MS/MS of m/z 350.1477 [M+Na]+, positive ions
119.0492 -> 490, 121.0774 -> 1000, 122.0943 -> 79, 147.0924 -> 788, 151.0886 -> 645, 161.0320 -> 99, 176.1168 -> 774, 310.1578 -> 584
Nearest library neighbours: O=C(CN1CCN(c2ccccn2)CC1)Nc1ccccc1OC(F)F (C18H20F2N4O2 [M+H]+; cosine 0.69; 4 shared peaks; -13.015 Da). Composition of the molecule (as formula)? C18H21N3O3. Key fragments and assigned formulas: 176.1168 C8H15N3Na+, 147.0924 C9H11N2+, 121.0774 C7H9N2+. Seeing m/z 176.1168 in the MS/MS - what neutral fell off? C10H6O3. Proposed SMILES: Cc1ccccc1C(=O)N1CCOC(C)C1c1nc(C2CC2)no1. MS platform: Bruker timsTOF Pro 2. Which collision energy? 40 eV. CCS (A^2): 186.3.
